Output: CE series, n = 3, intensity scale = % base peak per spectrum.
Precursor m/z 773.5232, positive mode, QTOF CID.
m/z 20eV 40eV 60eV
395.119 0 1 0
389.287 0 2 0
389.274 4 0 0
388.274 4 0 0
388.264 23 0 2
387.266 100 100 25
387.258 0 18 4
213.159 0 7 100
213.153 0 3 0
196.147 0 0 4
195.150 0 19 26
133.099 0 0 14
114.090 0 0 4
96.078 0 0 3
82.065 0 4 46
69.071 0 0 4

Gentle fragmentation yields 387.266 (C23H35N2O3+) as the main ion, while stronger fragmentation makes 213.159 (C11H21N2O2+) the main ion.
What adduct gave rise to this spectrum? [2M+H]+. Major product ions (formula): 387.266 C23H35N2O3+; 213.159 C11H21N2O2+; 195.150 C11H19N2O+; 133.099 C10H13+; 82.065 C5H8N+. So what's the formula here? C23H34N2O3. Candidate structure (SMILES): CC(C)C(CC(=O)N1CCC(O)(CNC(=O)C2(C)CCC2)C1)c1ccccc1.
